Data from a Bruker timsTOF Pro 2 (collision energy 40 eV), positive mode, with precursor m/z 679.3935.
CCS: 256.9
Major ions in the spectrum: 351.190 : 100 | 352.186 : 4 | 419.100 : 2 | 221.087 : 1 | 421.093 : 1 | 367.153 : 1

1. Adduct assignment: [2M+Na]+
2. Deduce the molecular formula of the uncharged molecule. C17H24N6O
3. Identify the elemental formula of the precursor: C34H48N12NaO2+
4. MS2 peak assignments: 351.190 C17H24N6NaO+
5. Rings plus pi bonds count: 9
